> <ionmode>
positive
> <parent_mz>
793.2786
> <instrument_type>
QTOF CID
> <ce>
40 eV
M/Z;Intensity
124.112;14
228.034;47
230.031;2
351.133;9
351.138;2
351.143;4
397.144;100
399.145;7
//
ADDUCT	[2M+H]+
FORMULA	C18H24N2O6S
PRECURSOR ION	C36H49N4O12S2+
FRAGMENTS	124.112 C8H14N+
GROUPS	carboxylic acid, amide, methoxy, sulfonamide, benzene ring, pyrrolidine
SMILES	C1CCC2C(C1)CC(C(=O)O)N2C(=O)c1ccc(OC)c(S(=O)(=O)NC)c1
